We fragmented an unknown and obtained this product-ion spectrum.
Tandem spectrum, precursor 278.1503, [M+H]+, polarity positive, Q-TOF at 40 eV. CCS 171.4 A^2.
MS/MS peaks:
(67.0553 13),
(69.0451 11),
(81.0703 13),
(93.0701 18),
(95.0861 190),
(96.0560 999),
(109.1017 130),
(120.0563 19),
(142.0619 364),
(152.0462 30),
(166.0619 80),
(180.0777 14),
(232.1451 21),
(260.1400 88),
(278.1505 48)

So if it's [M+H]+, the molecule itself is 278.1503 - 1.0073 = 277.1430 Da.
With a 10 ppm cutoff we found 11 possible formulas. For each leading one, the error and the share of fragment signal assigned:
C14H19N3O3 +1.4 ppm, 99%
C11H20FN3O4 -2.7 ppm, 87%
C9H20ClN7O +4.5 ppm, 79%
C8H20N7O2P +5.1 ppm, 92%
C14H19N3O3 explains the most fragment signal, so it is taken as the formula (+1.4 ppm, 7 rings plus double bonds).
Assigned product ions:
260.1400 C14H18N3O2+, loss of water (H2O)
142.0619 C5H8N3O2+, loss of C9H12O
109.1017 C8H13+, loss of C6H7N3O3
96.0560 C4H6N3+, loss of C10H14O3
95.0861 C7H11+, loss of C7H9N3O3
The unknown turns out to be 2-[3-(2-{bicyclo[2.2.1]heptan-2-yl}acetamido)-1H-pyrazol-1-yl]acetic acid; its formula is C14H19N3O3 and its SMILES is O=C(O)Cn1ccc(NC(=O)CC2CC3CCC2C3)n1.
